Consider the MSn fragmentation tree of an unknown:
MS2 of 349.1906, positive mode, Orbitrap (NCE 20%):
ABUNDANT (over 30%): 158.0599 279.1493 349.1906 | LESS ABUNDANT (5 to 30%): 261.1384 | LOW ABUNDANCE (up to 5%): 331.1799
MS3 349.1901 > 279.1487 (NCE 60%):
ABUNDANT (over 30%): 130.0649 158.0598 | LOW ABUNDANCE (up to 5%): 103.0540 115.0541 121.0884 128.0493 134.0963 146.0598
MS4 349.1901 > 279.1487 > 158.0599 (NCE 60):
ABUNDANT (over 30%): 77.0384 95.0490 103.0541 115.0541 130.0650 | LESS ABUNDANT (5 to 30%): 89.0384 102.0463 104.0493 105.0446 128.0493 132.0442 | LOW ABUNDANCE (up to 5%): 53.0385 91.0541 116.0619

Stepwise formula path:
C22H25N2O2+ -(C4H6O)-> C18H19N2O+ -(C8H11N)-> C10H8NO+
{"adduct": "[M+H]+", "formula": "C22H24N2O2", "smiles": "CCCC(=O)N(Cc1cc2ccccc2[nH]c1=O)c1ccc(C)c(C)c1"}
